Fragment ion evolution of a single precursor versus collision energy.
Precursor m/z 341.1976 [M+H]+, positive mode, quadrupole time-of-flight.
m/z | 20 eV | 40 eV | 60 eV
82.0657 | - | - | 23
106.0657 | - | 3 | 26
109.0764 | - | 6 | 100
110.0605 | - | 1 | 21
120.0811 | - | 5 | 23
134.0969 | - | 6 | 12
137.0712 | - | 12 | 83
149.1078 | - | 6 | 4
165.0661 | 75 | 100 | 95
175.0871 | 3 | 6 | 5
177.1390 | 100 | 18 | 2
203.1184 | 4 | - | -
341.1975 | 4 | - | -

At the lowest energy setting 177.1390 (C11H17N2+) is the base peak; at the highest, 109.0764 (C6H9N2+) is.
FRAGMENTS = 177.1390 C11H17N2+; 165.0661 C8H9N2O2+; 137.0712 C7H9N2O+; 134.0969 C9H12N+; 120.0811 C8H10N+; 110.0605 C6H8NO+; 109.0764 C6H9N2+; 106.0657 C7H8N+
FORMULA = C19H24N4O2
SMILES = C1CCN(c2ccccc2)CCN1C(=O)Nc1c(C)ccn(C)c1=O
